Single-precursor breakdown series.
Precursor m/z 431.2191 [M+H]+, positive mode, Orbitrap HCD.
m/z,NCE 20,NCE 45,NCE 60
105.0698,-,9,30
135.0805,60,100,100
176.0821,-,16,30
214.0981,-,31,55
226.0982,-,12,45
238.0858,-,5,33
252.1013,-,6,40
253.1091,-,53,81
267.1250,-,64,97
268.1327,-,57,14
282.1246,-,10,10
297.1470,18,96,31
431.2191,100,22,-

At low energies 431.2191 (C24H27N6O2+) dominates the spectrum; 135.0805 (C9H11O+) does so at high energies.
FRAGMENTS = 297.1470 C15H17N6O+; 226.0982 C13H12N3O+; 176.0821 C9H10N3O+; 135.0805 C9H11O+; 105.0698 C8H9+
FORMULA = C24H26N6O2
NAME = A beta 42-IN-2
SMILES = COc1ccc(C(C)Nc2nnc(-c3ccc(-n4cnc(C)c4)c(OC)n3)cc2C)cc1
